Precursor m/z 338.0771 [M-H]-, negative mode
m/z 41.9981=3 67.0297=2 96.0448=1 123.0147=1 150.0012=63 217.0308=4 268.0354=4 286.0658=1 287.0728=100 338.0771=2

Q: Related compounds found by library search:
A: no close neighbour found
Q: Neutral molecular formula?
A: C15H15F2N3O2S
Q: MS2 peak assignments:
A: 287.0728 C14H13N3O2S-, 150.0012 C7H4NOS-
Q: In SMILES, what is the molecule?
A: O=C(Nc1ccc(SC(F)F)cc1)c1cc2n(n1)CCCC2O
Q: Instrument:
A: Orbitrap ID-X
Q: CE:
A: NCE 45%
